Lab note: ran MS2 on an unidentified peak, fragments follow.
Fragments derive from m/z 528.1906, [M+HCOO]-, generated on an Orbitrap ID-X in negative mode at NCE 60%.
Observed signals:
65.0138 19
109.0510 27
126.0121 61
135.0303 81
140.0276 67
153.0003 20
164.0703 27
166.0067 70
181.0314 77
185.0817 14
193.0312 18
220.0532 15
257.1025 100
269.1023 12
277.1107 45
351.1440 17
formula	C24H29N5O4S
smiles	CCOC(=O)c1ccc(NC(=O)CSc2cc(N3CCC(C(=O)NC4CC4)CC3)ncn2)cc1
name	ETHYL 4-[2-({6-[4-(CYCLOPROPYLCARBAMOYL)PIPERIDIN-1-YL]PYRIMIDIN-4-YL}SULFANYL)ACETAMIDO]BENZOATE
